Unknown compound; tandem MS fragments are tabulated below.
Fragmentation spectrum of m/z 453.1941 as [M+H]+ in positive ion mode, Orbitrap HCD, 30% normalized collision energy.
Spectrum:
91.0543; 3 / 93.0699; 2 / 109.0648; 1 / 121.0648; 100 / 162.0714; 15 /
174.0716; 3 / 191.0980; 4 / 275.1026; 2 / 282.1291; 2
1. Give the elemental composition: C24H25FN4O4
2. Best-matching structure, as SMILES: COc1ccccc1CN1C(=O)NC(CCC(=O)NCCc2c[nH]c3ccc(F)cc23)C1=O
